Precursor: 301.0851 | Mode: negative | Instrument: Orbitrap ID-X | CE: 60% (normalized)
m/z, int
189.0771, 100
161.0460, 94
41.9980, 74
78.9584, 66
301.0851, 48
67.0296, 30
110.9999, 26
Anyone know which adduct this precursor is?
[M-H]-
Computed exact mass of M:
302.0934
Possible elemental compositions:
C13H19O6P (+1.5 ppm), C18H13F3O (+1.7 ppm), C15H15ClN4O (-3.5 ppm); 28 CHNOPSFCl formulas within 5 ppm
Which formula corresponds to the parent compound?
C15H15ClN4O
Label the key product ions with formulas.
189.0771 C9H9N4O-; 161.0460 C7H5N4O-; 110.9999 C6H4Cl-; 41.9980 CNO-
Moieties:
amide; benzene ring; pyrrolidine; pyrimidine; aryl chloride
Which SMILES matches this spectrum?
O=C(Nc1cnc(N2CCCC2)nc1)c1cccc(Cl)c1
What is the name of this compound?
3-CHLORO-N-[2-(PYRROLIDIN-1-YL)PYRIMIDIN-5-YL]BENZAMIDE
